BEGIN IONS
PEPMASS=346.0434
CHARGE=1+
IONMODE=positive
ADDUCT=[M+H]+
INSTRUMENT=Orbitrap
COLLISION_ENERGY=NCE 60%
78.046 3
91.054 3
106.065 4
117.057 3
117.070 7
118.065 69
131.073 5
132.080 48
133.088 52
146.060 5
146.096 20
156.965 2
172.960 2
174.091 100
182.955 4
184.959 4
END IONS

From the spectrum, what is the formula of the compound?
C17H16BrNO2
Proposed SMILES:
O=C(COc1ccc(Br)cc1)N1CCCc2ccccc21
